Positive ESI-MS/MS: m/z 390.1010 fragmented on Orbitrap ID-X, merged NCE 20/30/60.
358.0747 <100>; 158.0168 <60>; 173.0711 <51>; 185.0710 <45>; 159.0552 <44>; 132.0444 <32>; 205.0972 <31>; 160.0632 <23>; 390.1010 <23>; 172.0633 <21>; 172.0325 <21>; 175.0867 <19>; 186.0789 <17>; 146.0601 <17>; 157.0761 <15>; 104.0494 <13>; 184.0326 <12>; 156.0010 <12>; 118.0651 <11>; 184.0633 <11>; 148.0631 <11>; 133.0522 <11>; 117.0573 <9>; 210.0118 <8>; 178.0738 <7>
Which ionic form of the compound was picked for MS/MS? [M+H]+
Monoisotopic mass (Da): 389.0942
Write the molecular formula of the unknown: C19H17ClFN3O3
Annotate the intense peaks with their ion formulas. 358.0747 C18H14ClFN3O2+, 173.0711 C10H9N2O+, 158.0168 C7H6ClFN+
Notes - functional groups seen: lactam, methoxy, aniline nitrogen, benzene ring, aryl fluoride, aryl chloride
Give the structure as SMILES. COCc1nc2cc(NC3CCN(c4ccc(F)c(Cl)c4)C3=O)ccc2o1
